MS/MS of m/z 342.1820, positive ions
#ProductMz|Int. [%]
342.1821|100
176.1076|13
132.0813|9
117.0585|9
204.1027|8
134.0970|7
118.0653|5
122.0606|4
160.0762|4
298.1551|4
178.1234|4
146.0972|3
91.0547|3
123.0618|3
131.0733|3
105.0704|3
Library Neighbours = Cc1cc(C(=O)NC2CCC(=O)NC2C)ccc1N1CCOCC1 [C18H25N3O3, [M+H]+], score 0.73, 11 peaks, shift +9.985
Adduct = [M+H]+
Formula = C19H23N3O3
Fragments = 204.1027 C12H14NO2+, 176.1076 C11H14NO+, 134.0970 C9H12N+, 132.0813 C9H10N+, 117.0585 C8H7N+
Smiles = COc1cc(CNC(=O)c2ccc(C)c(N3CCOCC3)c2)ccn1
Instrument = Bruker timsTOF Pro 2
Collision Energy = 20/40/60 eV combined
Ccs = 193.6
